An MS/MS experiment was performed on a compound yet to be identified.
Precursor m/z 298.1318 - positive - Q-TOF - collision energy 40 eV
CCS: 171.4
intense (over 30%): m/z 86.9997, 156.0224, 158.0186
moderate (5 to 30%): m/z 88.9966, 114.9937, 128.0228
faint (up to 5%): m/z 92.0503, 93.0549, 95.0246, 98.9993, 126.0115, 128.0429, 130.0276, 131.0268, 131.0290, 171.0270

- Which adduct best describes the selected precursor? [M+H]+
- Calculate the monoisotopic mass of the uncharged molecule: 297.1244
- Assign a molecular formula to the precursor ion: C14H21ClN3O2+
- Identify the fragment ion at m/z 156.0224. C7H7ClNO+
- Which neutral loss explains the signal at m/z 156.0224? C7H14N2O
- State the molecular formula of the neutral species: C14H20ClN3O2
- Groups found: lactam; methoxy; tertiary amine; pyridine; aryl chloride
- Proposed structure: C1(CC)C(=O)NCCCN1Cc1cnc(OC)c(Cl)c1
